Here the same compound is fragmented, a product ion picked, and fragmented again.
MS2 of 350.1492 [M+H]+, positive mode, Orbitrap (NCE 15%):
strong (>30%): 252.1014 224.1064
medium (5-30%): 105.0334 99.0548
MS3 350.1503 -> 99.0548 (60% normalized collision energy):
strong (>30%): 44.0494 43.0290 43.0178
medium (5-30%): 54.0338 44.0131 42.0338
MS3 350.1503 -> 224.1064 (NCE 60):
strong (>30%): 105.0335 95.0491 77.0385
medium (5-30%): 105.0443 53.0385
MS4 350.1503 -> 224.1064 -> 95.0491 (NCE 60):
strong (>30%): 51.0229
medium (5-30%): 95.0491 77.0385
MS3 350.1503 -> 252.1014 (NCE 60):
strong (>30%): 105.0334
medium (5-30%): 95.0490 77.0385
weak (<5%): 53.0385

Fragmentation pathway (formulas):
C20H20N3O3+ -(C16H13NO2)-> C4H7N2O+
C20H20N3O3+ -(C5H6N2O2)-> C15H14NO+
C20H20N3O3+ -(C4H6N2O)-> C16H14NO2+
FORMULA	C20H19N3O3
SMILES	Cc1cc(NC(=O)C(Cc2ccccc2)NC(=O)c2ccccc2)no1
